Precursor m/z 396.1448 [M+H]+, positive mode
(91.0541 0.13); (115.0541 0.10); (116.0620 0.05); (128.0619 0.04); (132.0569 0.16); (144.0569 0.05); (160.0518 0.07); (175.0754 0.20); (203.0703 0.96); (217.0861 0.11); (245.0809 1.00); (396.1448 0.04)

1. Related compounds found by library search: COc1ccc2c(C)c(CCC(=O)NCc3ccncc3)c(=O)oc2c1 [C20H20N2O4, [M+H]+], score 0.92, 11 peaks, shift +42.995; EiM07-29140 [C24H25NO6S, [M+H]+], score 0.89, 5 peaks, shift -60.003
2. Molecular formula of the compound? C22H21NO6
3. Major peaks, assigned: 245.0809 C14H13O4+; 203.0703 C12H11O3+; 175.0754 C11H11O2+; 132.0569 C9H8O+; 91.0541 C7H7+
4. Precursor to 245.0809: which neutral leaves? C8H9NO2
5. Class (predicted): Organic acids and derivatives > Carboxylic acids and derivatives
6. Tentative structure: COc1ccc2c(C)c(CCC(=O)NC(C(=O)O)c3ccccc3)c(=O)oc2c1
7. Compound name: 2-[3-(7-METHOXY-4-METHYL-2-OXO-2H-CHROMEN-3-YL)PROPANAMIDO]-2-PHENYLACETIC ACID
8. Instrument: Orbitrap ID-X, MSn scans merged into one pseudo-MS2
9. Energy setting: NCE 15/20/40/60 merged
